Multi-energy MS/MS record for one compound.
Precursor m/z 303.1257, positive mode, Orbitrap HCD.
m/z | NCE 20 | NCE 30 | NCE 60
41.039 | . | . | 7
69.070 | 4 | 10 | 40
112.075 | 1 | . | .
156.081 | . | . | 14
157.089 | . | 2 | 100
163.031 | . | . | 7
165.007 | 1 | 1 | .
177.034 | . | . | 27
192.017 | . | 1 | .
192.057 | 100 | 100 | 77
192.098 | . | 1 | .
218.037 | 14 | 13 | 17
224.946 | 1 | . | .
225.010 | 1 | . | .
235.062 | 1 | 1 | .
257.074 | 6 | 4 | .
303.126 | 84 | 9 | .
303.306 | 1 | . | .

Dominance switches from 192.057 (C11H11ClN+) to 157.089 (C11H11N+) across the collision energy range.
Q: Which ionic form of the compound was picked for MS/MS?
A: [M+H]+
Q: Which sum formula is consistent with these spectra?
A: C17H19ClN2O
Q: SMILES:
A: Cc1[nH]c(-c2ccc(Cl)cc2)cc1C(=O)NC1CCCC1
